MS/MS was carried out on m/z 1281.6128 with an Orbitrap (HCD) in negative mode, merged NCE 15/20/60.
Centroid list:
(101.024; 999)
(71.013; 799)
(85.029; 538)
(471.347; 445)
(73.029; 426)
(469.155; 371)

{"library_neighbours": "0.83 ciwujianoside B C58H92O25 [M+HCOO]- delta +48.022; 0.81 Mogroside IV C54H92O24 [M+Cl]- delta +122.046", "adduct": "[M+HCOO]-", "formula": "C59H96O27", "class": "Prenol lipids / Terpene glycosides", "np_class": "Terpenoids / Triterpenoids", "smiles": "CC1OC(OC2C(CO)OC(OCC3OC(OC(=O)C45CCC(C)(C)CC4C4=CCC6C7(C)CCC(OC8OCC(O)C(OC9OC(CO)C(O)C(O)C9O)C8O)C(C)(CO)C7CCC6(C)C4(C)CC5)C(O)C(O)C3O)C(O)C2O)C(O)C(O)C1O", "name": "leiyemudanoside B"}
